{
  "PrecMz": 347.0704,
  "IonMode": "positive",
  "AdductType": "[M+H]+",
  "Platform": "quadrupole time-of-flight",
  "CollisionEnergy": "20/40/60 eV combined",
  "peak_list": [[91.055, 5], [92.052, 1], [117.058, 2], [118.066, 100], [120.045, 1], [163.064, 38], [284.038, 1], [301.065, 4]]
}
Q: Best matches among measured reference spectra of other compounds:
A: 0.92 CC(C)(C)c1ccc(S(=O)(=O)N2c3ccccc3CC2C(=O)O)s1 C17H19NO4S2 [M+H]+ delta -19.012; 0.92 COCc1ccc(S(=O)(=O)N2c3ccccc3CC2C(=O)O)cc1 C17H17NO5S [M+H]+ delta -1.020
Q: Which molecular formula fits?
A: C16H14N2O5S
Q: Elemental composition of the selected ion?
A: C16H15N2O5S+
Q: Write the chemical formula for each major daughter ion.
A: 301.065 C15H13N2O3S+, 163.064 C9H9NO2+, 118.066 C8H8N+, 91.055 C7H7+
Q: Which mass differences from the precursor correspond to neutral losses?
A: CH2O2 (formic acid (or H2O + CO)) to 301.065
Q: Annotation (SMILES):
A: NC(=O)c1cccc(S(=O)(=O)N2c3ccccc3CC2C(=O)O)c1
